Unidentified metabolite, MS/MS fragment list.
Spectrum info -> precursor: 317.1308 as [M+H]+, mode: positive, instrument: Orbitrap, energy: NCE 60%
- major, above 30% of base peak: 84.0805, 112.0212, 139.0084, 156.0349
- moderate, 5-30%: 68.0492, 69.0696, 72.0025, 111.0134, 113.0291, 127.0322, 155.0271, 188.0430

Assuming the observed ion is [M+H]+, M is 317.1308 - 1.0073 = 316.1235 Da.
There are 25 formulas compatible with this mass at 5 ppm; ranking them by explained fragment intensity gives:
C10H17FN8OS +1.6 ppm, 96%
C17H20N2O2S -3.2 ppm, 96%
C8H22FN6O2PS -3.6 ppm, 95%
C12H20F4N2OS +0.9 ppm, 79%
Result: C17H20N2O2S (-3.2 ppm, RDBE 9). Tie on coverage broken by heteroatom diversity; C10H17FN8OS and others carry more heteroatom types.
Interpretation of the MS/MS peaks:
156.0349 C6H8N2OS+, loss of C11H13O
139.0084 C6H5NOS+, loss of C11H16NO
127.0322 C5H7N2S+, loss of C12H14O2
112.0212 C5H6NS+, loss of C12H15NO2
84.0805 C5H10N+, loss of C12H11NO2S
Fragment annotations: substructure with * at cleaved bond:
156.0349 *Cc1nc(C)c(C(=O)N*)s1
139.0084 *Cc1nc(C)c(C(*)=O)s1
112.0212 *Cc1nc(C)c(*)s1
84.0805 *NC1CCCC1
Match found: C17H20N2O2S / Cc1nc(COc2ccccc2)sc1C(=O)NC1CCCC1
